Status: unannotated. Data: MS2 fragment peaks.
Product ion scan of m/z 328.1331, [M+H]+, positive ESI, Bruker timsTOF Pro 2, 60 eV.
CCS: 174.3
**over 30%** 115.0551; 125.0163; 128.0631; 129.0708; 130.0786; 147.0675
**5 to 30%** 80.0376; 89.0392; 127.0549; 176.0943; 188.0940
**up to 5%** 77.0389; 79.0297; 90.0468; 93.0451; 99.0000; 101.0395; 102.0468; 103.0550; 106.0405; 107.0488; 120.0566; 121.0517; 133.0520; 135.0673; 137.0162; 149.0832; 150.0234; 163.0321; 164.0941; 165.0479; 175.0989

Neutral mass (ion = [M+H]+): 328.1331 - 1.0073 = 327.1258 Da.
Within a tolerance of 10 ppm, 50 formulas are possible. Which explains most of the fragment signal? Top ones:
C13H19FN5O2P -0.7 ppm, 100%
C12H15F2N7O2 +0.9 ppm, 99%
C14H19ClFN5O -1.2 ppm, 100%
C17H18ClN5 +2.3 ppm, 99%
C15H14FN7O +4.4 ppm, 84%
Result: C17H18ClN5 (+2.3 ppm, RDBE 11). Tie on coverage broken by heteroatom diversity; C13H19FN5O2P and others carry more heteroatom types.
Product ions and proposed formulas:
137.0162 C8H6Cl+, loss of C9H13N5
130.0786 C10H10+, loss of C7H9ClN5
129.0708 C10H9+, loss of C7H10ClN5
128.0631 C10H8+, loss of C7H11ClN5
127.0549 C10H7+, loss of C7H12ClN5
125.0163 C7H6Cl+, loss of C10H13N5; chlorobenzyl
115.0551 C9H7+, loss of C8H12ClN5
102.0468 C8H6+, loss of C9H13ClN5
89.0392 C7H5+, loss of C10H14ClN5
The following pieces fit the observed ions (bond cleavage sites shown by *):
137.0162 *CC(*)c1ccc(Cl)cc1
125.0163 *C(*)c1ccc(Cl)cc1
Matched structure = 2-(4-chlorophenyl)-1-{1,6-dimethyl-1H-pyrazolo[3,4-d]pyrimidin-4-yl}pyrrolidine, C17H18ClN5, Cc1nc(N2CCCC2c2ccc(Cl)cc2)c2cnn(C)c2n1
